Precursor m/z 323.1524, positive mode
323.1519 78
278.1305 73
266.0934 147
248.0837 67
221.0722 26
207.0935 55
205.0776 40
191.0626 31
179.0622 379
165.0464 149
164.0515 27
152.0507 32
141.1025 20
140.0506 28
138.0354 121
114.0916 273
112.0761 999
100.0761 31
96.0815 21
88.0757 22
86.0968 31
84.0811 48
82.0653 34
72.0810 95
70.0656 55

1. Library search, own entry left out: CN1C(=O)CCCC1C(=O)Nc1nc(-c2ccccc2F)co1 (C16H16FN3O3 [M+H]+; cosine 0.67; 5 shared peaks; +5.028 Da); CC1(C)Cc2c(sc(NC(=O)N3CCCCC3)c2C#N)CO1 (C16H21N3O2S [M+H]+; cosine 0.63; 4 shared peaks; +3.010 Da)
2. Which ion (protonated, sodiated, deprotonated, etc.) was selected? [M+H]+
3. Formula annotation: C15H19FN4O3
4. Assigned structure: CN1CCOC(CN(CC(N)=O)c2nc3cc(F)ccc3o2)C1
5. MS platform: Bruker timsTOF Pro 2
6. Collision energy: 40 eV
7. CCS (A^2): 169.9
